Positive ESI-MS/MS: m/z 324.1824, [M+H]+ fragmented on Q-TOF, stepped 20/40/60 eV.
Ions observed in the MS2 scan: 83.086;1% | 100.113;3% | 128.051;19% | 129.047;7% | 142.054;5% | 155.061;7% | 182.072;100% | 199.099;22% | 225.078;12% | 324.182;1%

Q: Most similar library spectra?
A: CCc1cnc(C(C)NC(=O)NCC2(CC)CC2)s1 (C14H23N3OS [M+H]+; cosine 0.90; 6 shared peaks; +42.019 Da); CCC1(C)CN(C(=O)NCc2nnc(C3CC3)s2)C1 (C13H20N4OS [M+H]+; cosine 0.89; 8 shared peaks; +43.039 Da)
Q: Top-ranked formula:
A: C18H21N5O
Q: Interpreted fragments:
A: 225.078 C12H9N4O+, 199.099 C11H11N4+, 182.072 C11H8N3+, 155.061 C10H7N2+, 142.054 C9H6N2+, 128.051 C9H6N+
Q: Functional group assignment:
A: nitrile, urea, benzene ring, imidazole
Q: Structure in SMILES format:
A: N#Cc1cccc(-c2c[nH]c(CNC(=O)NC3CCCCC3)n2)c1
Q: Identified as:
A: 3-{[4-(3-cyanophenyl)-1H-imidazol-2-yl]methyl}-1-cyclohexylurea
